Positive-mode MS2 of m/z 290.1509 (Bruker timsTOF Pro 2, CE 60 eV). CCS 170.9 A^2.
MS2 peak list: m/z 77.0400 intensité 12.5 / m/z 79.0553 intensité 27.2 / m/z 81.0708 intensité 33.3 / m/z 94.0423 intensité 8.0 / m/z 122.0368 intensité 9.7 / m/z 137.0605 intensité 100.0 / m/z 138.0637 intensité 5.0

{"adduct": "[M+H]+", "neutral_mass": "289.1426", "precursor_ion": "C15H20N3O3+", "fragments": "137.0605 C8H9O2+, 122.0368 C5H4N3O+, 81.0708 C6H9+, 79.0553 C6H7+, 77.0400 C6H5+", "formula": "C15H19N3O3", "rdbe": "8", "groups": "amide, pyrrolidine, furan", "smiles": "CCc1oc(C(=O)N2CCC(c3nc(C)no3)C2)cc1C"}
